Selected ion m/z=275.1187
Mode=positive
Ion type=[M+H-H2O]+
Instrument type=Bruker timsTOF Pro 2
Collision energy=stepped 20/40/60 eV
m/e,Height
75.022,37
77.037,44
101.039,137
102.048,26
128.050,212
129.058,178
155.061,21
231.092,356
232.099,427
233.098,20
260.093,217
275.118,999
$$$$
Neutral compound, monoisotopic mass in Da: 292.1212. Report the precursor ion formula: C18H15N2O+. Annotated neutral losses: CH3 (a methyl radical) to 260.093. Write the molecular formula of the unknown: C18H16N2O2. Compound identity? 3-methoxy-4-methyl-N-(quinolin-8-yl)benzamide. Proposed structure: COc1cc(C(=O)Nc2cccc3cccnc23)ccc1C.
